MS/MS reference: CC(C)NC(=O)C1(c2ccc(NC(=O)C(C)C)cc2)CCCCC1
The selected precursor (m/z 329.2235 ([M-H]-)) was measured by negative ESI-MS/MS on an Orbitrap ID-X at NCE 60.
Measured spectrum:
tall [above 30% of base peak] | 214.122 [C14H16NO-]	242.153 [C16H20NO-]
medium [5-30%] | 41.998 [CNO-]	162.091 [C10H12NO-]	172.112 [C12H14N-]	228.137 [C15H18NO-]
short [below 5%] | 92.050 [C6H6N-]	186.091 [C12H12NO-]
